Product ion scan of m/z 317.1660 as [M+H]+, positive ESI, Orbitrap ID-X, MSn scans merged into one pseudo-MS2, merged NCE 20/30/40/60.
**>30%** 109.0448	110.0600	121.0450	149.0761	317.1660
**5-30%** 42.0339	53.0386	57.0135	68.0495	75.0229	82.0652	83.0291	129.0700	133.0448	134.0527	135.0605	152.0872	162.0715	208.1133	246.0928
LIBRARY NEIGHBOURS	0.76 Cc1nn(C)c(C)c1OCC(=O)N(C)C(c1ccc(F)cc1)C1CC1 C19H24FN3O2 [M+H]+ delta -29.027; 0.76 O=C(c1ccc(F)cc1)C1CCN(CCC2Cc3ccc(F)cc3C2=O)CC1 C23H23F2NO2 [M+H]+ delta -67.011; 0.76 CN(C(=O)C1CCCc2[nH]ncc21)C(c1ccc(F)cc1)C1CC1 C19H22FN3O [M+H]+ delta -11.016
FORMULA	C18H21FN2O2
FRAGMENTS	208.1133 C12H15FNO+; 149.0761 C10H10F+; 121.0450 C8H6F+; 110.0600 C6H8NO+; 109.0448 C7H6F+; 82.0652 C5H8N+; 68.0495 C4H6N+; 42.0339 C2H4N+
SMILES	c1(F)cccc(C2(C(=O)N(C)Cc3c(C)noc3C)CCC2)c1
